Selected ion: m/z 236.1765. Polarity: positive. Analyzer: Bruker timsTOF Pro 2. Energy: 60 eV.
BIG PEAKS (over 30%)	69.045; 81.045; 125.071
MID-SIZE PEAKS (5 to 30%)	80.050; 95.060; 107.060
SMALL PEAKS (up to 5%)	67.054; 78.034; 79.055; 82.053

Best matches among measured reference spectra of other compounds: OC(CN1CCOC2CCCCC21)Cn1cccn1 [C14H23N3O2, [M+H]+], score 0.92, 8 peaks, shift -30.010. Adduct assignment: [M+H-NH3]+. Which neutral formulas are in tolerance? C10H25FN4O2 (-1.5 ppm), C13H24N4O (+3.0 ppm). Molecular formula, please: C13H24N4O. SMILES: NC1CCCCCN(CC(O)Cn2cccn2)C1. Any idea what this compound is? 1-(3-aminoazocan-1-yl)-3-(1H-pyrazol-1-yl)propan-2-ol.
